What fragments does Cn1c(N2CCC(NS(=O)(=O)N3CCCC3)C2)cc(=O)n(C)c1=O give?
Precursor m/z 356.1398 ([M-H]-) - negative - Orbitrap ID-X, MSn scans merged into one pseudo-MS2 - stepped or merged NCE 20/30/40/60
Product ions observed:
Abundant [over 30%]	63.962 / 64.970 / 78.973 / 134.036 / 149.039 / 163.039 / 178.062 / 189.070 / 221.104
Less abundant [5 to 30%]	61.971 / 91.030 / 97.041 / 106.017 / 107.062 / 121.041 / 356.140
